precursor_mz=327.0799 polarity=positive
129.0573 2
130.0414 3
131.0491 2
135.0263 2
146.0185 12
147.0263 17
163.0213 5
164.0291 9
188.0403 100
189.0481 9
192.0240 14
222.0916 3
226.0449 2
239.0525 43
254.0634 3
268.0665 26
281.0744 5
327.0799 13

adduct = [M+H]+
neutral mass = 326.0725
candidate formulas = C17H14N2O3S (+0.3 ppm), C10H20ClN4O2PS (-2.1 ppm), C9H18N4O5S2 (+2.3 ppm), C12H17F3N2OS2 (-2.5 ppm); 43 CHNOPSFCl formulas within 5 ppm
formula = C17H14N2O3S
fragments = 281.0744 C16H13N2OS+, 268.0665 C15H12N2OS+, 189.0481 C10H9N2S+, 188.0403 C10H8N2S+
neutral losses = CH2O2 (formic acid (or H2O + CO)) to 281.0744
groups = carboxylic acid, benzene ring, thiazole
smiles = Nc1nc(-c2ccc(Oc3ccccc3)cc2)c(CC(=O)O)s1
instrument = Orbitrap ID-X
collision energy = NCE 45%
